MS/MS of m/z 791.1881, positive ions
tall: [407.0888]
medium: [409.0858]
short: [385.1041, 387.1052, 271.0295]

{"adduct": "[2M+Na]+", "formula": "C19H17ClN4O3", "instrument": "Bruker timsTOF Pro 2", "collision_energy": "60 eV", "ccs": "269.4"}
